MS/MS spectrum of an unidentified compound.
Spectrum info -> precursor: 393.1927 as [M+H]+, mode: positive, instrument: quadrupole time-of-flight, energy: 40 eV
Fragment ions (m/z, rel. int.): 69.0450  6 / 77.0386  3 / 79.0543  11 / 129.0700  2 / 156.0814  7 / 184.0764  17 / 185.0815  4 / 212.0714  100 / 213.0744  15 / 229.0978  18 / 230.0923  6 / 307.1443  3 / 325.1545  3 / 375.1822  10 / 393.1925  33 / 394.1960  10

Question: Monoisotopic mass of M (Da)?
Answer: 392.1848
Question: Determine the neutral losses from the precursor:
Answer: H2O (water) to 375.1822
Question: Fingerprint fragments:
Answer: 77.0386 = phenyl
Question: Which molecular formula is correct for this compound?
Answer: C22H24N4O3
Question: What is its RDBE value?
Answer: 13
Question: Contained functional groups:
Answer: amide; alcohol; benzene ring; pyridine; pyrazole
Question: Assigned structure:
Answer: O(c1ccncc1)c1cc(C(=O)NC2CC(Cn3cccn3)CC2O)ccc1C
